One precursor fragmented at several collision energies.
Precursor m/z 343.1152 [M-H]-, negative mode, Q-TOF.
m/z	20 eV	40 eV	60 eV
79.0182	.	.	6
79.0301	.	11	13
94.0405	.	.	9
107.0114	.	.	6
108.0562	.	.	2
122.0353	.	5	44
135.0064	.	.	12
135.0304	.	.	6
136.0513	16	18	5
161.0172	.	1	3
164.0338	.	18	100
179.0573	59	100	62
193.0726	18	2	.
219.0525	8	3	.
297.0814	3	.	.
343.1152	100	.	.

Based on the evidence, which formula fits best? C15H16N6O4
Library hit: 2-(1,3-dimethyl-2,6-dioxo-2,3,6,7-tetrahydro-1H-purin-7-yl)-N-(6-methoxypyridin-2-yl)acetamide
Give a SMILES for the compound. COc1cccc(NC(=O)Cn2cnc3c2c(=O)n(C)c(=O)n3C)n1
